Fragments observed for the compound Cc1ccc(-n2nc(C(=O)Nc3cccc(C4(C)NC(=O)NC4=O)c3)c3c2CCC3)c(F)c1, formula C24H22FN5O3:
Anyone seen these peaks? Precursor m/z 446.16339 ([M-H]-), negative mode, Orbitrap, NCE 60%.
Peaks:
41.99833: 31 = CNO-,
92.05067: 5 = C6H6N-,
109.04610: 6 = C7H6F-,
148.05708: 3,
159.05673: 3 = C9H7N2O-,
167.06180: 21 = C11H7N2-,
168.08231: 48,
188.08873: 7,
193.07758: 7 = C13H9N2-,
195.09334: 22 = C13H11N2-,
215.09970: 100 = C13H12FN2-,
230.05841: 2 = C11H8N3O3-
